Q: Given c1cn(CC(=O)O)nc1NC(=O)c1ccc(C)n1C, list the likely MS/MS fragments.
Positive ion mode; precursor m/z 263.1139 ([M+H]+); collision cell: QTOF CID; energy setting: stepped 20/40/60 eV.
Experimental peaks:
m/z	Relative intensity	label
77.0395	0.029	C6H5+
80.0501	0.143	C5H6N+
81.0580	0.202	C5H7N+
94.0653	0.077	C6H8N+
96.0812	1.000	C6H10N+
122.0606	0.873	C7H8NO+
168.0407	0.073	C6H6N3O3+
245.1040	0.175	C12H13N4O2+
263.1141	0.224	C12H15N4O3+
CCS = 161.2
